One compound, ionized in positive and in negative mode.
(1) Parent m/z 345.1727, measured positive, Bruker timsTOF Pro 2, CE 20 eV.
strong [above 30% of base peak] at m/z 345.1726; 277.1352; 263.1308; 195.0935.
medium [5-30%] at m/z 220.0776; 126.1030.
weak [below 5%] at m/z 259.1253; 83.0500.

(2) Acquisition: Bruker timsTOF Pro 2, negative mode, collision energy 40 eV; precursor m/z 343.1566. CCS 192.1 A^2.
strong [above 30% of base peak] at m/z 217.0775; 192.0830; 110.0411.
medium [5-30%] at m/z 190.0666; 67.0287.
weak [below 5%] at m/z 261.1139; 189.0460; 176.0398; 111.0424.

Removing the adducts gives 344.1654 from 345.1727 as [M+H]+; 344.1639 from 343.1566 as [M-H]-.
Based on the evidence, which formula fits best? C18H21FN4O2. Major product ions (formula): from the [M+H]+ precursor, 277.1352 C15H18FN2O2+, 263.1308 C13H16FN4O+, 220.0776 C12H11FNO2+, 195.0935 C10H12FN2O+, 126.1030 C6H12N3+. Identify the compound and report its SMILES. CC1CC1C(=O)Nc1ccc(F)cc1C(=O)NCCCn1ccnc1.
